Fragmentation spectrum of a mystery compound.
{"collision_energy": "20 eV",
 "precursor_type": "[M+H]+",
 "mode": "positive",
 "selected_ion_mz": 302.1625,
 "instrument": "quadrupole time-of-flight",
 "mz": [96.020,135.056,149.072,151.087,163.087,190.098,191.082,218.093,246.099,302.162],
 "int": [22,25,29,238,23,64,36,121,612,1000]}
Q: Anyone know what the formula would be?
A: C15H19N5O2
Q: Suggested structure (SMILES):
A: Cc1ccc2c(n1)OCCN2C(=O)c1cn(C(C)(C)C)nn1
